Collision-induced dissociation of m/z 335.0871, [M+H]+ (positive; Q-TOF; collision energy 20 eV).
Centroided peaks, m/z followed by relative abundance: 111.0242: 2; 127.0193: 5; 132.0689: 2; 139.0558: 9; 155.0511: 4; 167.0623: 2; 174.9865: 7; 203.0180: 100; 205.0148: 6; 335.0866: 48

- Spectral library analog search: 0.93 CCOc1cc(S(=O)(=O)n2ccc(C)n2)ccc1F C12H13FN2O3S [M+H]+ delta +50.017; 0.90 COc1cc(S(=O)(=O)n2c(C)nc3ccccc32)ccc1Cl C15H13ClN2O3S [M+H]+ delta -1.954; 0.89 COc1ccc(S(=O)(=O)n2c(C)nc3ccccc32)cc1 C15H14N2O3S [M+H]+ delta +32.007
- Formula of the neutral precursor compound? C16H15FN2O3S
- Report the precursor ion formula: C16H16FN2O3S+
- Annotated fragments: 203.0180 C8H8FO3S+, 174.9865 C6H4FO3S+, 139.0558 C8H8FO+
- Output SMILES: CCOc1cc(S(=O)(=O)n2c(C)nc3ccccc32)ccc1F
